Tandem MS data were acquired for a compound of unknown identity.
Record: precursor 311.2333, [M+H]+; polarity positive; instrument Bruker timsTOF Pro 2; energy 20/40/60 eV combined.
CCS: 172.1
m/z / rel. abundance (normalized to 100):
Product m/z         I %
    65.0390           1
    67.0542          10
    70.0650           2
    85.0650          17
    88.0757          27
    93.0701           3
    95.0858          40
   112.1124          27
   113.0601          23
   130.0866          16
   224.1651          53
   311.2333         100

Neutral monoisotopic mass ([M+H]+): 311.2333 - 1.0073 = 310.2260 Da
Only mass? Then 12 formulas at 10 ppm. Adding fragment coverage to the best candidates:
C17H30N2O3 +1.2 ppm, 100%
C11H31N6O2P +4.6 ppm, 65%
C10H27FN8O2 +6.2 ppm, 65%
Chosen: C17H30N2O3. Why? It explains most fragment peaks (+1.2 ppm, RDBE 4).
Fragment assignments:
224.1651 C13H22NO2+, loss of morpholine (C4H9NO)
130.0866 C6H12NO2+, loss of C11H19NO
113.0601 C6H9O2+, loss of C11H22N2O
112.1124 C7H14N+, loss of C10H17NO3
95.0858 C7H11+, loss of C10H20N2O3
88.0757 C4H10NO+, loss of C13H21NO2
85.0650 C5H9O+, loss of C12H22N2O2
Suggested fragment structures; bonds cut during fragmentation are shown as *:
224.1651 *C1(CNC(=O)C2CCCOC2)CCCCC1
130.0866 *NC(=O)C1CCCOC1
113.0601 *C(=O)C1CCCOC1
112.1124 *NCC1(*)CCCCC1
The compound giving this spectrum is N-{[1-(morpholin-4-yl)cyclohexyl]methyl}oxane-3-carboxamide, C17H30N2O3, SMILES C1CCCC(CNC(=O)C2CCCOC2)(N2CCOCC2)C1.
